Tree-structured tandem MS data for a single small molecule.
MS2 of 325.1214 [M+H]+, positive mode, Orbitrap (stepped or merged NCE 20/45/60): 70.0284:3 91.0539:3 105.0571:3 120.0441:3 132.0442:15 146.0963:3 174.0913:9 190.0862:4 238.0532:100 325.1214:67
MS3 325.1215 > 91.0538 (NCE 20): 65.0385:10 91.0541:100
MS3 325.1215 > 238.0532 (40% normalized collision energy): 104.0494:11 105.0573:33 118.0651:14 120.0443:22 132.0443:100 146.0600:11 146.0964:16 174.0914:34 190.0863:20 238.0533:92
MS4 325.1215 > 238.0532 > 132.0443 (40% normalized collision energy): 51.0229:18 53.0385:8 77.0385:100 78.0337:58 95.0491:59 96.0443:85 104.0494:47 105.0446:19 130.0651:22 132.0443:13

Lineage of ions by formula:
C15H21N2O4S+ -(C4H9NO)-> C11H12NO3S+ -(C3H6O2S)-> C8H6NO+
Question: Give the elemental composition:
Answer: C15H20N2O4S
Question: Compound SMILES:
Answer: C1CCN(c2ccc(C(=O)N3CCOCC3)cc2)S(=O)(=O)C1
